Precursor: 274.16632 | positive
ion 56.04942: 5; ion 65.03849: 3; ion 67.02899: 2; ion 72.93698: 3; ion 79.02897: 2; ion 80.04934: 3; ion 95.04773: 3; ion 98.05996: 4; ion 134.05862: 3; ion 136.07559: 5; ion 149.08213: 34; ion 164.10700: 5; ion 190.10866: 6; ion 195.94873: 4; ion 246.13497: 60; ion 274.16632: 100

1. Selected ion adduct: [M+H]+
2. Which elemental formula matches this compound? C14H19N5O
3. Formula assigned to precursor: C14H20N5O+
4. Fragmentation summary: 246.13497 C12H16N5O+, 190.10866 C9H12N5+, 149.08213 C7H9N4+, 98.05996 C5H8NO+, 56.04942 C3H6N+
5. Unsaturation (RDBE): 8
6. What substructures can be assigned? morpholine
7. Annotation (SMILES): CCc1nnc2ccc(N3CCOC4(CCC4)C3)nn12
8. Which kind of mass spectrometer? Orbitrap ID-X, MSn scans merged into one pseudo-MS2
9. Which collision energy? merged NCE 20/40/45/60
